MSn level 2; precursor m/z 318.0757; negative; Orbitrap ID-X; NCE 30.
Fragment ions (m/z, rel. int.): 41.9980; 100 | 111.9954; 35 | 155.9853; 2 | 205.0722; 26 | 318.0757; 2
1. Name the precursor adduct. [M-H]-
2. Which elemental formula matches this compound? C14H14ClN5O2
3. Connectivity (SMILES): O=C(NCCCNC(=O)c1cccnc1Cl)c1cnccn1
